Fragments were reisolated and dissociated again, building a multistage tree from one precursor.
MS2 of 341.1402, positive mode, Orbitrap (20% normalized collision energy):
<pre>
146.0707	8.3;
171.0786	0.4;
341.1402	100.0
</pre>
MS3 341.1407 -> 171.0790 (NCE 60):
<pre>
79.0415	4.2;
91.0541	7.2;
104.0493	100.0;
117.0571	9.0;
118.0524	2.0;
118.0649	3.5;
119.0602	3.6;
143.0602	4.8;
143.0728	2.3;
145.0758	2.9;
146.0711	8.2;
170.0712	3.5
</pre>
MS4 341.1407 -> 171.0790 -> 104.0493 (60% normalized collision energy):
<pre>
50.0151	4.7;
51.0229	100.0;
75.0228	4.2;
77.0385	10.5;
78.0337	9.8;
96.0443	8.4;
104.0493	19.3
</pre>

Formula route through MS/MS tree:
C18H18FN4O2+ -(C8H9FNO2)-> C10H9N3+ -(C3H3N2)-> C7H6N+
Which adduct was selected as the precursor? [M+H]+. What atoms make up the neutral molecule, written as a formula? C18H17FN4O2. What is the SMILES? O=C(COc1ccc(F)cc1)NCCn1cc(-c2ccncc2)cn1.
